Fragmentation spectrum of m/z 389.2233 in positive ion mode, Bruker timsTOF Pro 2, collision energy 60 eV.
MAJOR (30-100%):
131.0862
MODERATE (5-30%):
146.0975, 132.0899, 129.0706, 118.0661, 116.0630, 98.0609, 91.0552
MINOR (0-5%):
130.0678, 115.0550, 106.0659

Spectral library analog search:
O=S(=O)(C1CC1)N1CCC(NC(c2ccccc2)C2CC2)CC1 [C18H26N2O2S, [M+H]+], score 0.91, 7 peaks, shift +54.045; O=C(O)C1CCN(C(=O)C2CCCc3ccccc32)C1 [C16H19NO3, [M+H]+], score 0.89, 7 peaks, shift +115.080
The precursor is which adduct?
[M+H]+
Formula:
C25H28N2O2
Peak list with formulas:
146.0975 C10H12N+; 131.0862 C10H11+; 130.0678 C9H8N+; 129.0706 C10H9+; 118.0661 C8H8N+; 116.0630 C9H8+; 98.0609 C5H8NO+; 91.0552 C7H7+
Which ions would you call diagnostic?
91.0552 = benzyl/tropylium
Structural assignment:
c1cccc2c1C(C)(C(=O)N1CC(CCN3CCCC3=O)c3ccccc31)CC2
Compound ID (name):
1-{2-[1-(1-methyl-2,3-dihydro-1H-indene-1-carbonyl)-2,3-dihydro-1H-indol-3-yl]ethyl}pyrrolidin-2-one
